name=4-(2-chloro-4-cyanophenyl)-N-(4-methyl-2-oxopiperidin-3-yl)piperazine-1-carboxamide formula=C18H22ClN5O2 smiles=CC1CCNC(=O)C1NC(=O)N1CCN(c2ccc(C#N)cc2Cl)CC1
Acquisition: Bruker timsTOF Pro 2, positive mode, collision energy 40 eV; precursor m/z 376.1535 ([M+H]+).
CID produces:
- over 30%: 127.088 [C6H11N2O+]; 155.082 [C7H11N2O2+]; 179.038 [C9H8ClN2+]; 222.081 [C11H13ClN3+]
- 5 to 30%: 84.082 [C5H10N+]; 112.076 [C6H10NO+]; 144.070; 206.048 [C10H9ClN3+]; 220.064 [C11H11ClN3+]; 248.060 [C12H11ClN3O+]
- up to 5%: 83.050 [C5H7O+]; 100.076 [C5H10NO+]; 111.093 [C6H11N2+]; 143.061 [C9H7N2+]; 163.007 [C8H4ClN2+]; 191.038 [C10H8ClN2+]; 203.038 [C11H8ClN2+]; 219.057
